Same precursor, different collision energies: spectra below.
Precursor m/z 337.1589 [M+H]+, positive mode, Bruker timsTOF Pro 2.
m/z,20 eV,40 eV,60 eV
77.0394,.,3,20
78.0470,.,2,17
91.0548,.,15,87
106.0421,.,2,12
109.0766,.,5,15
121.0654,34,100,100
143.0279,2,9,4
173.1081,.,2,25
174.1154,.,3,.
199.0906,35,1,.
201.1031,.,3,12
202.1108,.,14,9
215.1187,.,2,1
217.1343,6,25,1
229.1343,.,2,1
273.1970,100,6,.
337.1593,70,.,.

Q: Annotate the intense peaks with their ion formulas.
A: 199.0906 C9H15N2OS+; 121.0654 C8H9O+; 109.0766 C6H9N2+; 106.0421 C7H6O+; 91.0548 C7H7+; 78.0470 C6H6+; 77.0394 C6H5+
Q: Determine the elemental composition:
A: C17H24N2O3S
Q: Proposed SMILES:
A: CCCCn1c(S(=O)(=O)Cc2cccc(OC)c2)nc(C)c1C
